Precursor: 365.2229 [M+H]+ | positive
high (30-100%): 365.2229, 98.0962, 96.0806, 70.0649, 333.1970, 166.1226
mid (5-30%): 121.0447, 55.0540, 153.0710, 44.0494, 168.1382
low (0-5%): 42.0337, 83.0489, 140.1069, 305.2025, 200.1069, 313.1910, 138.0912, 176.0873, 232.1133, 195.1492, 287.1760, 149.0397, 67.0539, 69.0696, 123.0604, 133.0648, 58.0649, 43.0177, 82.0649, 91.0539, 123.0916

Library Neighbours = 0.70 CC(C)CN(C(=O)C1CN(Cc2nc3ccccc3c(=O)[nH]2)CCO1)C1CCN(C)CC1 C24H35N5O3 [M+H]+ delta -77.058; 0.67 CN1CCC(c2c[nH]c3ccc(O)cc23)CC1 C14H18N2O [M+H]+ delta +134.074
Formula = C20H29FN2O3
Groups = amide; methoxy; tertiary amine; benzene ring; piperidine; aryl fluoride
Smiles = N(C(=O)C(C)(OC)c1ccccc1F)C1CCN(CC2CCOC2)CC1
Instrument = Orbitrap ID-X
Collision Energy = merged NCE 20/30/45/60
